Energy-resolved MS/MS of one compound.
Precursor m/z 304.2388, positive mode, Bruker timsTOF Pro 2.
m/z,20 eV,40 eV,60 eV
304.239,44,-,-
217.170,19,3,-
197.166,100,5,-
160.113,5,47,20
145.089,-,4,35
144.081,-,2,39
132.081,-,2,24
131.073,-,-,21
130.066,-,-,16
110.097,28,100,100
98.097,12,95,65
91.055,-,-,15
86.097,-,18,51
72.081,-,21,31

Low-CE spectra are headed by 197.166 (C11H21N2O+); high-CE spectra are headed by 110.097 (C7H12N+).
{"adduct": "[M+H]+", "fragments": "217.170 C14H21N2+; 197.166 C11H21N2O+; 160.113 C11H14N+; 145.089 C10H11N+; 144.081 C10H10N+; 132.081 C9H10N+; 131.073 C9H9N+; 130.066 C9H8N+", "formula": "C18H29N3O", "smiles": "CCCNC(=O)C(C)N1CCC(Nc2ccc(C)cc2)CC1"}
